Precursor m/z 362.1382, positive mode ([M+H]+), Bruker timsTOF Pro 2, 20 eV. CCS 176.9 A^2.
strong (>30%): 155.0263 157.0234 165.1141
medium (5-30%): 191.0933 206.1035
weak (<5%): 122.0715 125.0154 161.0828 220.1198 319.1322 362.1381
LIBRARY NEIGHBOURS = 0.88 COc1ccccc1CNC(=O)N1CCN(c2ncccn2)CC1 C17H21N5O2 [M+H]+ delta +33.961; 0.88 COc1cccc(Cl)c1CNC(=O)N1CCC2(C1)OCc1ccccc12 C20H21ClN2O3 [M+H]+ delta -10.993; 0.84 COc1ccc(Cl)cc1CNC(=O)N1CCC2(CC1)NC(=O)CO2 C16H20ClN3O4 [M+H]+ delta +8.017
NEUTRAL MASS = 361.1306
FORMULA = C17H20ClN5O2
PRECURSOR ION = C17H21ClN5O2+
FRAGMENTS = 191.0933 C9H11N4O+, 165.1141 C8H13N4+, 155.0263 C8H8ClO+
DIAGNOSTIC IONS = 125.0154 = chlorobenzyl
SMILES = c1cc(CNC(=O)N2CCN(c3ncccn3)CC2)c(OC)cc1Cl
